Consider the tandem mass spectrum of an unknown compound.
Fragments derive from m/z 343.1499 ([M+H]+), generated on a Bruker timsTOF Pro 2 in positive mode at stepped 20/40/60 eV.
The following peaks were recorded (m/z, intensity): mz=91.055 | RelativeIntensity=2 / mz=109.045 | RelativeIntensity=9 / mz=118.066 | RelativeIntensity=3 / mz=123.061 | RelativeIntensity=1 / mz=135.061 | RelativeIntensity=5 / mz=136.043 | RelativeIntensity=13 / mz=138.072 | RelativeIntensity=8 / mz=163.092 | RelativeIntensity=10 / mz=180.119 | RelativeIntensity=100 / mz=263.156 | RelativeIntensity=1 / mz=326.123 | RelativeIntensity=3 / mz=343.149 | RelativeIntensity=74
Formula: C16H23FN2O3S
Smiles: CC1CC(c2ccc(F)cc2)CN1C(=O)C(N)CCS(C)(=O)=O
